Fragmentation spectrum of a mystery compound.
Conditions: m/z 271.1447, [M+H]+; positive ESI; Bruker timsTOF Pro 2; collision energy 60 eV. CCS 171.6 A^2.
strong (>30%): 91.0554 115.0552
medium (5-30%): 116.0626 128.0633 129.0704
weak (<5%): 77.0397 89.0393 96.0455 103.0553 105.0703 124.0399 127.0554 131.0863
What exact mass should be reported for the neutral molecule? 270.1368
The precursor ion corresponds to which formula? C16H19N2O2+
Note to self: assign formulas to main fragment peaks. 129.0704 C10H9+; 128.0633 C10H8+; 127.0554 C10H7+; 116.0626 C9H8+; 115.0552 C9H7+; 103.0553 C8H7+; 96.0455 C5H6NO+; 91.0554 C7H7+
Determine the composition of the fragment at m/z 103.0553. C8H7+
Single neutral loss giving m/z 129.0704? C6H10N2O2
Which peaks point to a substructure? 91.0554 = benzyl/tropylium, 77.0397 = phenyl
Suggest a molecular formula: C16H18N2O2
RDBE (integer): 9
Which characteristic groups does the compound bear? amide; benzene ring
Canonical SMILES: c1cccc(C2CC(NC(=O)c3coc(CC)n3)C2)c1
